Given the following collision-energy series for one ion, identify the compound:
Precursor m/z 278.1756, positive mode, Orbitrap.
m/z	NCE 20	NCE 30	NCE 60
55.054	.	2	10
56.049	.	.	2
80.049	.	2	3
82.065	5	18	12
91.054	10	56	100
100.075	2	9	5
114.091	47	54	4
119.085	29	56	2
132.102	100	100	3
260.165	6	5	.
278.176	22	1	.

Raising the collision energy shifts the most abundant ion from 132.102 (C6H14NO2+) to 91.054 (C7H7+).
Adduct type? [M+H]+
Q: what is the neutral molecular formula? C16H23NO3
Best-matching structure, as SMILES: CCC(C(=O)N1CC(OC)CC1CO)c1ccccc1
